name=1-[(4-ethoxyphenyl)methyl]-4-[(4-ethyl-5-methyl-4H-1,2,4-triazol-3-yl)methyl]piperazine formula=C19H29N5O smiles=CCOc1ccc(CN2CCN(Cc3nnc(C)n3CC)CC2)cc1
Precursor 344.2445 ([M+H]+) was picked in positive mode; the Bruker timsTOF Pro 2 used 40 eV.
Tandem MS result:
strong (>30%): 135.0804 [C9H11O+] 107.0497 [C7H7O+]
medium (5-30%): 233.1639 [C14H21N2O+] 149.0792
weak (<5%): 190.1243 [C12H16NO+]
Collision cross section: 273.6
